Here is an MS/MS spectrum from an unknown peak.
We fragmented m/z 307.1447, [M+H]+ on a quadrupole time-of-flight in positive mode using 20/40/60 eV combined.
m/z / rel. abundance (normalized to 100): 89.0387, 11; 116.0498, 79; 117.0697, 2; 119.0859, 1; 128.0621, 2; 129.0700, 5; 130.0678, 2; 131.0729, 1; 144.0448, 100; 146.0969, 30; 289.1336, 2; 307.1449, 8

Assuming [M+H]+, subtracting the adduct gives 307.1447 - 1.0073 = 306.1374 Da for the neutral.
Taking C19H18N2O2 from the 34 candidates at 10 ppm (+1.9 ppm error, RDBE 12).
Product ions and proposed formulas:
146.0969 C10H12N+, loss of C9H7NO2
144.0448 C9H6NO+, loss of C10H13NO
129.0700 C10H9+, loss of C9H10N2O2
116.0498 C8H6N+, loss of C11H13NO2
89.0387 C7H5+, loss of C12H14N2O2
Rough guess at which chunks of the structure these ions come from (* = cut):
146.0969 *CC1c2ccccc2CCN1*
144.0448 *C(=O)c1cccc2cc[nH]c12
116.0498 *c1cccc2cc[nH]c12
89.0387 *Cc1ccccc1*
The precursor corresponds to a C19H18N2O2 species with structure O=C(c1cccc2cc[nH]c12)N1CCc2ccccc2C1CO.
